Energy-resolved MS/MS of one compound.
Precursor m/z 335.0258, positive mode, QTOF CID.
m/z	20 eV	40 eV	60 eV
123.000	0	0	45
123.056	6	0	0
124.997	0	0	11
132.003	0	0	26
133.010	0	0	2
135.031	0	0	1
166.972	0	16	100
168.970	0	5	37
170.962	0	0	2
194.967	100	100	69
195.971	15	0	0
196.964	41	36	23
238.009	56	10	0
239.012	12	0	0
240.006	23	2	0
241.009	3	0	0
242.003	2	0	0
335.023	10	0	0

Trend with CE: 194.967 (C9H4ClOS+) dominant early, 166.972 (C8H4ClS+) dominant late.
PRECURSOR_TYPE: [M+H-CH3OH]+. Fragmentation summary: 238.009 C11H9ClNOS+; 194.967 C9H4ClOS+; 166.972 C8H4ClS+; 132.003 C8H4S+. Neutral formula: C16H15ClN2O4S. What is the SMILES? COC(=O)CC1C(=O)NCCN1C(=O)c1sc2ccccc2c1Cl.
